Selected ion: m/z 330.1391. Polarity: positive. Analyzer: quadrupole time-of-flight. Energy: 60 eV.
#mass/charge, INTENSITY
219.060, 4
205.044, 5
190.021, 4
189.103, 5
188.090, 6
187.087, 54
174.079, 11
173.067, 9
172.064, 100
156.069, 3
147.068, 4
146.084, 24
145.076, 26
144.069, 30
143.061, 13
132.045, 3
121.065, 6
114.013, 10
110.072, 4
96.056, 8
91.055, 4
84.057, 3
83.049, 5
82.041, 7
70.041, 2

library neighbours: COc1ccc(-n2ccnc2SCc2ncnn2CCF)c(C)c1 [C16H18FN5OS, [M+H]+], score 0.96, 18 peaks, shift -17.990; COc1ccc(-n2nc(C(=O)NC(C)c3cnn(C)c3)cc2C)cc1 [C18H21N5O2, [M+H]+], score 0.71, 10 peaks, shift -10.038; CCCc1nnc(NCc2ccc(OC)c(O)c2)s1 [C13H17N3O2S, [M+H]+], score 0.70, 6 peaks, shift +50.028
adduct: [M+H]+
candidate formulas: C16H19N5OS (+2.4 ppm), C13H17F2N5O3 (+5.7 ppm), C11H25FN3O3PS (-6.1 ppm), C11H19F4N5S (+6.4 ppm), C18H17F2N3O (-6.5 ppm); 46 CHNOPSFCl formulas within 10 ppm
formula: C16H19N5OS
precursor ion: C16H20N5OS+
fragments: 187.087 C11H11N2O+; 145.076 C9H9N2+; 144.069 C9H8N2+
smiles: CCn1ncnc1CSc1nccn1-c1ccc(OC)cc1C
name: 1-ethyl-5-({[1-(4-methoxy-2-methylphenyl)-1H-imidazol-2-yl]sulfanyl}methyl)-1H-1,2,4-triazole
